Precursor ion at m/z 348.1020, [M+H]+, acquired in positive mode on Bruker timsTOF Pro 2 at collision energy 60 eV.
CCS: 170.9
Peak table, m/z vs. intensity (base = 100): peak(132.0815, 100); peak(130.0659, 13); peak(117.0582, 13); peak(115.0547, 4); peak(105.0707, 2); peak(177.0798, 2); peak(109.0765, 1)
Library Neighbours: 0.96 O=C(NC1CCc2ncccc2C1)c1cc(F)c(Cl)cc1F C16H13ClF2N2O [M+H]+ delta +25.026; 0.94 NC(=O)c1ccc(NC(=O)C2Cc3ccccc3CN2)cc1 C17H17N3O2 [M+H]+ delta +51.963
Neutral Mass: 347.0940
Formula: C16H17N3O4S
Smiles: C1CCc2ncc(S(=O)(=O)N3CCC(C(=O)O)c4ccccc43)n21
